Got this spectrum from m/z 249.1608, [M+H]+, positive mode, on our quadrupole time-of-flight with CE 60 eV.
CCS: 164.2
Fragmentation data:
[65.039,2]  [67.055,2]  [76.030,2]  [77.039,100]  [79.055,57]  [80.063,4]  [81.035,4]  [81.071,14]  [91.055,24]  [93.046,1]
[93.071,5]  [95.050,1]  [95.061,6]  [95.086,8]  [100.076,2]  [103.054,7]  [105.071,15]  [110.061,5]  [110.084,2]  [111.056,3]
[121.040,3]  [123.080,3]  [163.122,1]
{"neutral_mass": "248.1525", "precursor_ion": "C14H21N2O2+", "fragments": "91.055 C7H7+, 79.055 C6H7+, 77.039 C6H5+", "formula": "C14H20N2O2", "rdbe": "6", "groups": "amide", "smiles": "CCc1onc(C)c1NC(=O)C1CC12CCCC2"}
